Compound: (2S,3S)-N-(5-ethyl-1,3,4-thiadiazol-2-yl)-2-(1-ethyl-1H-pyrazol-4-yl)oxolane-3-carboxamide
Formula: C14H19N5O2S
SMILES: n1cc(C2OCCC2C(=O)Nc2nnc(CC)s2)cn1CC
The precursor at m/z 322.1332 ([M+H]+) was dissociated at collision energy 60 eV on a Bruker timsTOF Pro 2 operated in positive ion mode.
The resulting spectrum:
strong (>30%): 81.0448 [C4H5N2+] 69.0086 156.0236 [C5H6N3OS+] 113.0178 [C4H5N2S+] 109.0773 [C6H9N2+] 119.0608 [C7H7N2+] 92.0500 [C6H6N+] 100.9811
CCS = 172.9
